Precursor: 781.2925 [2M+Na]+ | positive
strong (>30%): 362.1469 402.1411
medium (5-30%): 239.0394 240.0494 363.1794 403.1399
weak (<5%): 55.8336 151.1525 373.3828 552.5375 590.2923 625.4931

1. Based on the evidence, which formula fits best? C19H20F3N3O2
2. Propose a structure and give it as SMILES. O=C(c1ccc(-n2ccc(C(F)(F)F)n2)cc1)N1CCCC(O)(C2CC2)C1
3. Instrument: Bruker timsTOF Pro 2
4. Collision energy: 60 eV
5. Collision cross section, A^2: 270.1
